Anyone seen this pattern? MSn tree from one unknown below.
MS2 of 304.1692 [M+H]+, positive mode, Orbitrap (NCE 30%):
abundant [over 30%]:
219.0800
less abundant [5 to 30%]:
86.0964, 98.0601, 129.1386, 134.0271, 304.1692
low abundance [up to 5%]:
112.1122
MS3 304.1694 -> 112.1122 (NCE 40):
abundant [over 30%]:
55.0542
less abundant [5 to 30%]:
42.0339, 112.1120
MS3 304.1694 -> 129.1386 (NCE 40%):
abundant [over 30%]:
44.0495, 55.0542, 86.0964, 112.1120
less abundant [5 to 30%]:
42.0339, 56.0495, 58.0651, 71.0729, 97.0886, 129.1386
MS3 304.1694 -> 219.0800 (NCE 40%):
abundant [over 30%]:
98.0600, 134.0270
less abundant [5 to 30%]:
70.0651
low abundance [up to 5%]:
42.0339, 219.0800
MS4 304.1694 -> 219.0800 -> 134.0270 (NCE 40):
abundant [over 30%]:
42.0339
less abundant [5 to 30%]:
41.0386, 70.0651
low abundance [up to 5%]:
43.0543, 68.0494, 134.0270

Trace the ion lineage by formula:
C13H26N3O3S+ -(C6H12N2O3S)-> C7H14N+
C13H26N3O3S+ -(C6H9NO3S)-> C7H17N2+
C13H26N3O3S+ -(C5H11N)-> C8H15N2O3S+ -(C4H7NO)-> C4H8NO2S+
FORMULA	C13H25N3O3S
SMILES	CN1CCN(C(=O)CCN2CCCS2(=O)=O)C(C)(C)C1
